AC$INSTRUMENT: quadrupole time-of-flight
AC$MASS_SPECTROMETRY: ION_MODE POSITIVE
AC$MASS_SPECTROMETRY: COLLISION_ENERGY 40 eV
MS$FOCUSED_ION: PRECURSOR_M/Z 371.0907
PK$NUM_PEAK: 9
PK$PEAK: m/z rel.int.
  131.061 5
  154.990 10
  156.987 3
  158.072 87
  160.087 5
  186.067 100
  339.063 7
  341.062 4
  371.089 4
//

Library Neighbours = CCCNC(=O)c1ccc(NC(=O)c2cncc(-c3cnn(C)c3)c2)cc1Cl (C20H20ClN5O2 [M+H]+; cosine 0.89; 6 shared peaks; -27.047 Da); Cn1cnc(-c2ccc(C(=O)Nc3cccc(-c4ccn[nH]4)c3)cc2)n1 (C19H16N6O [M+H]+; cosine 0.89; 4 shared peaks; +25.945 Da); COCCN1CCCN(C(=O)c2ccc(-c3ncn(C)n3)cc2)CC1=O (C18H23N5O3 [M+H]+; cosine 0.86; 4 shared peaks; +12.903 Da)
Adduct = [M+H]+
Neutral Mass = 370.0833
Candidate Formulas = C15H18N2O7S (-0.1 ppm), C18H15ClN4O3 (+0.4 ppm), C10H12FN10O3P (+5.1 ppm), C11H11F5N6O3 (+5.8 ppm), C10H15F5N2O7 (+9.4 ppm); 155 CHNOPSFCl formulas within 10 ppm
Formula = C18H15ClN4O3
Groups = ester; amide; methoxy; benzene ring; pyridine; pyrazole; aryl chloride
Smiles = COC(=O)c1ccc(NC(=O)c2cncc(-c3cnn(C)c3)c2)cc1Cl
